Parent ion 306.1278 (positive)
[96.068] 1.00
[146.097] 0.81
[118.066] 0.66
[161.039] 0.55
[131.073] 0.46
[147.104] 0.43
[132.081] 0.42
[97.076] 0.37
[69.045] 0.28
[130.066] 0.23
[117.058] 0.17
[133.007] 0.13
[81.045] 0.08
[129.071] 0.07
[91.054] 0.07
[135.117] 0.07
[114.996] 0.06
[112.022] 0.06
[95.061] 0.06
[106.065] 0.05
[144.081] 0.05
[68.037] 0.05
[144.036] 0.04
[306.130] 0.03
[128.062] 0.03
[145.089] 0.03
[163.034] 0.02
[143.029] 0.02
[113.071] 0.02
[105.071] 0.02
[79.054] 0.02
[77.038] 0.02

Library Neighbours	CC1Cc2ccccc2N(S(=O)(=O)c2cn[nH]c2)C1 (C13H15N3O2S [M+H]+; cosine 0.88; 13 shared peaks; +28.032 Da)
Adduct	[M+H]+
Formula	C15H19N3O2S
Groups	aniline nitrogen; sulfonamide; benzene ring; pyrazole
Smiles	CCn1cc(S(=O)(=O)N2CCCCc3ccccc32)cn1
Name	1-[(1-ethyl-1H-pyrazol-4-yl)sulfonyl]-2,3,4,5-tetrahydro-1H-1-benzazepine
Instrument	Bruker timsTOF Pro 2
Collision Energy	40 eV
Ccs	171.1
